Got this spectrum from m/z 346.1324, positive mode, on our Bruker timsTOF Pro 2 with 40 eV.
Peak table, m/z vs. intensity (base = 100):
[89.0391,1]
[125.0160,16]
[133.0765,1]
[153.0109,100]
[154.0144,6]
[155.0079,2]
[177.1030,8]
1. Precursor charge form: [M+H]+
2. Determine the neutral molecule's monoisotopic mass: 345.1244
3. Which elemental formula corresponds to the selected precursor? C18H21ClN3O2+
4. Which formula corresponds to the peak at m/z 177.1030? C10H13N2O+
5. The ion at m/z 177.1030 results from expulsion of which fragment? C8H8ClNO
6. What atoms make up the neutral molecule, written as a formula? C18H20ClN3O2
7. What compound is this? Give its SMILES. Cc1cccc(Cl)c1C(=O)NCc1cccc(N2CCOCC2)n1
